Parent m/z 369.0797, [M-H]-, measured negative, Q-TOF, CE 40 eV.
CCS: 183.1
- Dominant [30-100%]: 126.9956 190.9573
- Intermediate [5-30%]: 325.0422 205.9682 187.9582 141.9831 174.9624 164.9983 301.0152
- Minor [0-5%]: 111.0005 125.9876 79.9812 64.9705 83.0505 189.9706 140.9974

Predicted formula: C15H19ClN4O3S. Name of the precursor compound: 5-chloro-2-(2-cyclopropylethoxy)-N-[(1-methyl-1H-1,2,3-triazol-5-yl)methyl]benzene-1-sulfonamide. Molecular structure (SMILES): Cn1nncc1CNS(=O)(=O)c1cc(Cl)ccc1OCCC1CC1.
